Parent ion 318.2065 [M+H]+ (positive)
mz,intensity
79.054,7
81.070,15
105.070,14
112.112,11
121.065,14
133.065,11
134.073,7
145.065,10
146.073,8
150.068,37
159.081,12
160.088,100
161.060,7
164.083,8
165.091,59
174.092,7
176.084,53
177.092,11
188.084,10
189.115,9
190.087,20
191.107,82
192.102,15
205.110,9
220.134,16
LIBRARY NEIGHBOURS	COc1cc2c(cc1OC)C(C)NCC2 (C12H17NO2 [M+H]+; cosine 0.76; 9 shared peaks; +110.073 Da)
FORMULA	C19H27NO3
FRAGMENTS	191.107 C12H15O2+; 176.084 C11H12O2+; 165.091 C10H13O2+; 160.088 C11H12O+; 150.068 C9H10O2+
CLASS	Organoheterocyclic compounds / Tetrahydroisoquinolines
GROUPS	ketone, methoxy, tertiary amine, benzene ring
SMILES	COc1cc2c(cc1OC)C1CC(=O)C(CC(C)C)CN1CC2
INSTRUMENT	Orbitrap ID-X
COLLISION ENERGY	NCE 60%
